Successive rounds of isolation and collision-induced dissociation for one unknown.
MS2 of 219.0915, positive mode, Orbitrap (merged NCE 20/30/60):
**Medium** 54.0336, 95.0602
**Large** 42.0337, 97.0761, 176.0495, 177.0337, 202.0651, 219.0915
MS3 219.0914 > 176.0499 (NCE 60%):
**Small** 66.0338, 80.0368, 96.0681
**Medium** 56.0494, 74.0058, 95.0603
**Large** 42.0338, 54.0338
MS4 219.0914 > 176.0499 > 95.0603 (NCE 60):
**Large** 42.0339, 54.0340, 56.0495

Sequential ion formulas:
C7H15N4O2S+ -(C2H5N)-> C5H10N3O2S+ -(H3NO2S)-> C5H7N2+
adduct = [M+H]+
formula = C7H14N4O2S
smiles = Cc1nc(S(=O)(=O)NCCN)cn1C
